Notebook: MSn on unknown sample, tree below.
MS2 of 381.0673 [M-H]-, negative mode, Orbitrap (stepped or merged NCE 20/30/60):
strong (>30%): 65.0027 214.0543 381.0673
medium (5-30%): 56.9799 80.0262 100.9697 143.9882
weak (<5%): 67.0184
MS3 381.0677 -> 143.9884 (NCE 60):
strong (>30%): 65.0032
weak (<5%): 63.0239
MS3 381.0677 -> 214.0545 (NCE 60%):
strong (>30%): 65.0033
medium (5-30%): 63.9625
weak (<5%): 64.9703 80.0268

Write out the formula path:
C17H18ClN2O4S- -(C8H6ClNO)-> C9H12NO3S-
Empirical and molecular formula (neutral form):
C17H19ClN2O4S
Predicted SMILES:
Cc1ccc(Cl)cc1NC(=O)c1cc(S(=O)(=O)N2CCCC2)c(C)o1
